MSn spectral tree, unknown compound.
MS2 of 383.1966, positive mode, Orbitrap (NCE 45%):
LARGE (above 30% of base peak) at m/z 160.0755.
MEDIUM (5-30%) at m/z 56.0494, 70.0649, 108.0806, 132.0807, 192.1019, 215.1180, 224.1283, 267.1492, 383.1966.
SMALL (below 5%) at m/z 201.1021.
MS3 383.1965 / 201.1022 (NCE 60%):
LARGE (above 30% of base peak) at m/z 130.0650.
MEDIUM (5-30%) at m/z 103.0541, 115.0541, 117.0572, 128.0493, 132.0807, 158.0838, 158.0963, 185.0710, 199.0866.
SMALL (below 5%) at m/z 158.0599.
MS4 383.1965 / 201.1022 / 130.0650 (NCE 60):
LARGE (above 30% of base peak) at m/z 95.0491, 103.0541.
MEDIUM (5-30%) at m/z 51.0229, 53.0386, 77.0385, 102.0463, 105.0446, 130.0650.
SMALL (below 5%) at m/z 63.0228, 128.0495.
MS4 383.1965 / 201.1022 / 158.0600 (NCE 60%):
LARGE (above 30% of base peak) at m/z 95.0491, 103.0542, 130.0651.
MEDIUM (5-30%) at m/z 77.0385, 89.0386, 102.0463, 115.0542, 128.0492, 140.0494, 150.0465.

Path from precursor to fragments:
C22H27N2O4+, minus C10H14O3 gives C12H13N2O+, minus C3H5NO gives C9H8N+
C22H27N2O4+, minus C10H14O3 gives C12H13N2O+, minus C2H5N gives C10H8NO+
- Which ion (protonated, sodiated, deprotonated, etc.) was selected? [M+H]+
- What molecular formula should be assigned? C22H26N2O4
- Which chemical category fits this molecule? Indolizidines
- From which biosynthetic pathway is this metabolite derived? Alkaloids > Tryptophan alkaloids > Simple oxindole alkaloids
- Give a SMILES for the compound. C=CC1CN2CCC3(C(=O)Nc4ccccc43)C2CC1C(=COC)C(=O)OC
- Family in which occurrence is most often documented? Rubiaceae
